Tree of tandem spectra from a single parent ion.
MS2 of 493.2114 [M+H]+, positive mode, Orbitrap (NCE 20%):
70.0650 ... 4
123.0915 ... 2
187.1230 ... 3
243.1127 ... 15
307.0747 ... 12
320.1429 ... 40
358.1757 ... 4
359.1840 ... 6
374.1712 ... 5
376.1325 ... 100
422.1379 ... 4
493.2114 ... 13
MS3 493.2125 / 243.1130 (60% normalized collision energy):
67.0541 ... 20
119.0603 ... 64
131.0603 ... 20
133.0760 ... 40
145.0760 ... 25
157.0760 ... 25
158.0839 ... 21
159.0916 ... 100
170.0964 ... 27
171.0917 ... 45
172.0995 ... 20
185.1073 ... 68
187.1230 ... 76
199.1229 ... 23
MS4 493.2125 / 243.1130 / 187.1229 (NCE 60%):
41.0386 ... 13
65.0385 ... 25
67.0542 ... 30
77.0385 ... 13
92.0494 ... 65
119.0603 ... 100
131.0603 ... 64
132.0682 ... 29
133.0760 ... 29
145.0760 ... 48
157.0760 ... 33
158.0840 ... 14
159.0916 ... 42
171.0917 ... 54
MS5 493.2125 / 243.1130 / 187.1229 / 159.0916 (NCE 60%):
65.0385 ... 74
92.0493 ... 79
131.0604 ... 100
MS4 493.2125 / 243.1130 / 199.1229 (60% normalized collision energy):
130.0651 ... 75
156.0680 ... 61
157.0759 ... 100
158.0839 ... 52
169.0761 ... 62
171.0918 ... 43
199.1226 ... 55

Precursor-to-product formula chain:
C23H33N4O6S+, minus C9H18N2O4S gives C14H15N2O2+, minus C2O2 gives C12H15N2+, minus C2H4 gives C10H11N2+
C23H33N4O6S+, minus C9H18N2O4S gives C14H15N2O2+, minus CO2 gives C13H15N2+
Question: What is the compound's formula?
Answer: C23H32N4O6S
Question: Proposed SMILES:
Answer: O=C(CN1C(=O)C2CCCCN2c2ccc(S(=O)(=O)N3CCCC3)cc21)NCC1COCCO1
